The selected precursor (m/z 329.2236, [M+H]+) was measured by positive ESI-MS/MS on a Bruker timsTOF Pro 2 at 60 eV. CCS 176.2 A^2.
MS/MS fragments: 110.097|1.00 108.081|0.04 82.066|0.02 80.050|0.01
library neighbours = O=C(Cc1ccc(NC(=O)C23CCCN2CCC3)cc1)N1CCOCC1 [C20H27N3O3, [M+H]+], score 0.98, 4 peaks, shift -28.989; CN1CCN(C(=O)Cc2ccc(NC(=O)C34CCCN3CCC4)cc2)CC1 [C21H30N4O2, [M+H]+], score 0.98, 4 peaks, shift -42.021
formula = C20H28N2O2
smiles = c1ccccc1C1(CO)CCCN(C(=O)C23CCCN2CCC3)C1
